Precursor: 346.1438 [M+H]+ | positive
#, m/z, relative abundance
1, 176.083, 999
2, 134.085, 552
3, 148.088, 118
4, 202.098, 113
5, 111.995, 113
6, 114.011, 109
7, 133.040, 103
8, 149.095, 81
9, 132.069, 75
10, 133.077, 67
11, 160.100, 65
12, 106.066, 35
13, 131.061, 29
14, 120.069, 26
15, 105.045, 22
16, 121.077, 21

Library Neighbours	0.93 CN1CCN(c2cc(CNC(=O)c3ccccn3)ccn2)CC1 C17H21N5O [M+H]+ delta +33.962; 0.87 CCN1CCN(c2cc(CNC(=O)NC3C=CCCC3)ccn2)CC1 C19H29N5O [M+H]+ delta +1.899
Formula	C17H20ClN5O
Smiles	CN1CCN(c2cc(CNC(=O)c3ncccc3Cl)ccn2)CC1
Name	3-chloro-N-{[2-(4-methylpiperazin-1-yl)pyridin-4-yl]methyl}pyridine-2-carboxamide
Instrument	Bruker timsTOF Pro 2
Collision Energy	60 eV
Ccs	184.7
